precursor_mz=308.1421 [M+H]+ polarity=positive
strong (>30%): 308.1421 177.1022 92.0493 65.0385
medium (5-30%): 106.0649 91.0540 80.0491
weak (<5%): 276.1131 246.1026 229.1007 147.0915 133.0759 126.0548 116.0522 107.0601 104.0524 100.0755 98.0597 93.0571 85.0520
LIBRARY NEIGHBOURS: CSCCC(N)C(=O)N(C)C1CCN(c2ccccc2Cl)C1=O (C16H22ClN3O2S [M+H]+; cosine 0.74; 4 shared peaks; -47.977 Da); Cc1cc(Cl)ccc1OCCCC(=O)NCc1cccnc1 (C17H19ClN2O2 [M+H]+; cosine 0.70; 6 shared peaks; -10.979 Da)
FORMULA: C15H21N3O2S
FRAGMENTS: 177.1022 C10H13N2O+; 92.0493 C6H6N+; 80.0491 C5H6N+
SMILES: O=C(C1CN(Cc2ccncc2)CCO1)N1CCSCC1
INSTRUMENT: Orbitrap ID-X, MSn scans merged into one pseudo-MS2
COLLISION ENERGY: NCE 20/40/45/60 merged
